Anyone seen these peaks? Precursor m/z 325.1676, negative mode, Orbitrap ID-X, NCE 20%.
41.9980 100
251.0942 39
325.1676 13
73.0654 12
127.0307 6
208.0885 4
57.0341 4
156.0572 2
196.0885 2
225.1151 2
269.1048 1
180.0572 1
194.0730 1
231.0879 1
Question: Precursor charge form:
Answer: [M-H]-
Question: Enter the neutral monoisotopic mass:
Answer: 326.1754
Question: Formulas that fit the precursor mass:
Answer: C15H23FN4O3 (-1.7 ppm), C10H26N6O4S (+3.8 ppm), C14H30O6S (-4.4 ppm); 16 CHNOPSFCl formulas within 5 ppm
Question: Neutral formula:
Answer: C15H23FN4O3
Question: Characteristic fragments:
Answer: 41.9980 = cyanate
Question: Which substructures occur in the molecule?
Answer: carbamate; pyrimidine; aryl fluoride
Question: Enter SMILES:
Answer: Cc1nc(N(C)CC2CN(C(=O)OC(C)(C)C)C2)[nH]c(=O)c1F
